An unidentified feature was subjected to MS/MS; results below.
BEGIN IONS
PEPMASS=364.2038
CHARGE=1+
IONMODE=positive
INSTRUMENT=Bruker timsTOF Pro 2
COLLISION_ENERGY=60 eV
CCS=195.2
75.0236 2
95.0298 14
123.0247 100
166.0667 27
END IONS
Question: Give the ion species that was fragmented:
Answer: [M+H]+
Question: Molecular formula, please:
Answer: C19H26FN3O3
Question: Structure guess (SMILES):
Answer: O=C(NCCN1CCN(C(=O)C2CCCOC2)CC1)c1ccccc1F
